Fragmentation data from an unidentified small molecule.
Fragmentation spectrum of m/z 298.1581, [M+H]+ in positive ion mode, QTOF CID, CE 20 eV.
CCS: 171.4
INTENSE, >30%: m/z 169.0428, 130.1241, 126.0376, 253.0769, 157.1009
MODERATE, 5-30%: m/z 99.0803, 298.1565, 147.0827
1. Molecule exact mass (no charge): 297.1511
2. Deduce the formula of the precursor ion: C14H24N3O2S+
3. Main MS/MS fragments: 169.0428 C7H9N2OS+; 130.1241 C7H16NO+; 126.0376 C6H8NS+; 99.0803 C6H11O+
4. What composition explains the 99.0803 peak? C6H11O+
5. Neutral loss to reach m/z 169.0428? C7H15NO
6. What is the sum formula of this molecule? C14H23N3O2S
7. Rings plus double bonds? 5
8. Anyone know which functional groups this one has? urea; thiazole
9. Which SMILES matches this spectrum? Cc1cnc(C(C)NC(=O)N(C)CC2CCOCC2)s1
